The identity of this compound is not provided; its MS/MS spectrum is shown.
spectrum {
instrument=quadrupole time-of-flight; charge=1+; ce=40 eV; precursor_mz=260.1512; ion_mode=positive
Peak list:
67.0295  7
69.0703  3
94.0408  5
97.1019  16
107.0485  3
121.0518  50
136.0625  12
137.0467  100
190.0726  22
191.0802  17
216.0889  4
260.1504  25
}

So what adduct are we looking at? [M+H]+
Give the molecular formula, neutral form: C13H17N5O
Please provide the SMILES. CC(c1nc(-c2cc(N)ncn2)no1)C1CCCC1
Which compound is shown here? 6-[5-(1-cyclopentylethyl)-1,2,4-oxadiazol-3-yl]pyrimidin-4-amine
